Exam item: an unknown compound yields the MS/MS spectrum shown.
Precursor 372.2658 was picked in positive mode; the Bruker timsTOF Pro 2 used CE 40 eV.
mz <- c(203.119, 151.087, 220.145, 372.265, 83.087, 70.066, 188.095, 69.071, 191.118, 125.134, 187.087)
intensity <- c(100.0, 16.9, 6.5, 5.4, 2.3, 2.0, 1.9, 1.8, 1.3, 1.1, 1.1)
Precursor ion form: [M+H]+
Determine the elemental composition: C22H33N3O2
Substructures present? amide, tertiary amine, benzene ring, piperazine, pyrrolidine
Give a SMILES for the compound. O=C(c1ccc(CN2CCN(CC3CCOCC3)CC2)cc1)N1CCCC1
